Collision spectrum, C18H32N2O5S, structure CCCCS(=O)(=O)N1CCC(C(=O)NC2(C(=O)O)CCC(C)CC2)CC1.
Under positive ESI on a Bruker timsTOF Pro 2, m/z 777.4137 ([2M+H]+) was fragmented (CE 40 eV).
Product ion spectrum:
Product m/z,Abundance [%]
112.112,8
204.104,4
232.099,2
343.205,100
371.199,26
Ion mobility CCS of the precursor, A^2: 286.7
